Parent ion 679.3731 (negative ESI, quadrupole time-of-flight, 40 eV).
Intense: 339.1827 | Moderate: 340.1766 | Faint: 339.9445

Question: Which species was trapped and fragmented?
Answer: [2M-H]-
Question: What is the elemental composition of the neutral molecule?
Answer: C19H24N4O2
Question: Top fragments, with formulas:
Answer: 339.1827 C19H23N4O2-
